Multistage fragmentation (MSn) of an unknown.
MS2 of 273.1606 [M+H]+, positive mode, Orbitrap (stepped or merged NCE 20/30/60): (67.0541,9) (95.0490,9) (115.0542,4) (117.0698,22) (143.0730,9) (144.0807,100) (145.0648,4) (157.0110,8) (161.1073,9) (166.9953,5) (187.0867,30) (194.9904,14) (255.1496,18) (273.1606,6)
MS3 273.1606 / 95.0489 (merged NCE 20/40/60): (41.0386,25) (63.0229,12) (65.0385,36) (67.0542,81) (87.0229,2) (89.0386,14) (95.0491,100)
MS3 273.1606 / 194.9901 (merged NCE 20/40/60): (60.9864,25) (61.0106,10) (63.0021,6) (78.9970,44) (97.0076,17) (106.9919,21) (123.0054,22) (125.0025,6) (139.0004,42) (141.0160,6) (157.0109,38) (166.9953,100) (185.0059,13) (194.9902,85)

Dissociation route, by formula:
C16H21N2O2+, minus C10H14N2O gives C6H7O+
1. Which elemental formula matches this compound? C16H20N2O2
2. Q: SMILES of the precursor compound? C(CNC(=O)C1(O)CCCC1)c1ccc2[nH]ccc2c1
